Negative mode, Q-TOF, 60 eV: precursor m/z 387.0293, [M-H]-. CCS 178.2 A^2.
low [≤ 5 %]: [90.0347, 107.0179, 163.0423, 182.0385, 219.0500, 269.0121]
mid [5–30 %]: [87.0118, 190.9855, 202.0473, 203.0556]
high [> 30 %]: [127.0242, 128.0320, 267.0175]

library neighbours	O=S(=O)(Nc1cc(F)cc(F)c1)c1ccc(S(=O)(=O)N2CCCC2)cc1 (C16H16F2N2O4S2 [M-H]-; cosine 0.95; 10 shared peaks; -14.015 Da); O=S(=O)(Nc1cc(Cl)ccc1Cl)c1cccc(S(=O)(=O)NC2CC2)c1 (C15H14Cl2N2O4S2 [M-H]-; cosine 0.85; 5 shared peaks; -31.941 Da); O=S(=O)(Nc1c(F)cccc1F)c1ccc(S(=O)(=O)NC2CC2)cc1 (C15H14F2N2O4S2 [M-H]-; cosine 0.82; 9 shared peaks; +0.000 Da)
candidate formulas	C11H2F6N10 (-0.6 ppm), C15H14F2N2O4S2 (+0.7 ppm), C13H11F3N6OS2 (-5.7 ppm), C9H12F3N6O4PS (+9.1 ppm); 230 CHNOPSFCl formulas within 10 ppm
formula	C15H14F2N2O4S2
smiles	O=S(=O)(Nc1cc(F)cc(F)c1)c1ccc(S(=O)(=O)NC2CC2)cc1
